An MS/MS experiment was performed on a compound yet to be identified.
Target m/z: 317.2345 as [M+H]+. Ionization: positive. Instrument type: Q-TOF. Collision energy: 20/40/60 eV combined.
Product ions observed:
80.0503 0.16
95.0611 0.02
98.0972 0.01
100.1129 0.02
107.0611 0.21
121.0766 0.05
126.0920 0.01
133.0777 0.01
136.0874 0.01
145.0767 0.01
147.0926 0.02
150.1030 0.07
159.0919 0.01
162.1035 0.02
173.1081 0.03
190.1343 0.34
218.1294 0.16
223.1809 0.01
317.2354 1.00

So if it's [M+H]+, the molecule itself is 317.2345 - 1.0073 = 316.2272 Da.
Neutral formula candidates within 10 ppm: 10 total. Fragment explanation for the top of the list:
C15H29FN4O2 -0.7 ppm, 22%
C16H33N2O2P -2.3 ppm, 22%
C18H28N4O +2.9 ppm, 100%
C11H25FN10 +7.8 ppm, 61%
The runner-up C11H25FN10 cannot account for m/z 126.0920, which C18H28N4O explains as C7H12NO+.
Chosen: C18H28N4O. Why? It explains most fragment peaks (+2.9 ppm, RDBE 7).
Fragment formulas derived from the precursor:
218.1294 C12H16N3O+, loss of C6H13N
190.1343 C11H16N3+, loss of C7H13NO
150.1030 C8H12N3+, loss of C10H17NO
107.0611 C6H7N2+, loss of C12H22N2O
80.0503 C5H6N+, loss of C13H23N3O
Portions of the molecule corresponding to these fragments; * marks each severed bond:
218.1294 *C(=O)C1CCCN(Cc2ccnc(N)c2)C1
190.1343 *C1CCCN(Cc2ccnc(N)c2)C1
107.0611 *Cc1ccnc(N)c1
Identified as Nc1cc(CN2CCCC(C(=O)N3CCCCCC3)C2)ccn1 (molecular formula C18H28N4O).
Isomers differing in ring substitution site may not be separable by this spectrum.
